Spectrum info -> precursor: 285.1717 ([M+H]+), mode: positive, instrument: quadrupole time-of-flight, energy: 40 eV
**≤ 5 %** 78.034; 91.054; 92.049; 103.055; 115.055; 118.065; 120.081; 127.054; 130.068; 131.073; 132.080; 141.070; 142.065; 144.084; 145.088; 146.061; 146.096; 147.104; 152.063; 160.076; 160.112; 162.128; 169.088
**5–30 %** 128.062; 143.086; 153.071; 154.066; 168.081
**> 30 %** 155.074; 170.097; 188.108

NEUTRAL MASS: 284.1637
PRECURSOR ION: C16H21N4O+
FRAGMENTS: 188.108 C12H14NO+, 170.097 C12H12N+, 155.074 C11H9N+, 154.066 C11H8N+, 128.062 C10H8+
FORMULA: C16H20N4O
RDBE: 9
GROUPS: amide, aniline nitrogen, benzene ring, pyrrolidine, pyrazole
SMILES: C1CCCN1c1ccc(C)cc1C(=O)Nc1cc(C)n[nH]1
